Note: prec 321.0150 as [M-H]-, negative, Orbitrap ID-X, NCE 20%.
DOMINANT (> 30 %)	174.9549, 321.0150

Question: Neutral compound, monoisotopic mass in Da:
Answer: 322.0235
Question: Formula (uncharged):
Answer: C17H10N2OS2
Question: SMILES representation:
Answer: N#Cc1c(-c2cccs2)c2c([nH]c1=O)-c1ccccc1SC2
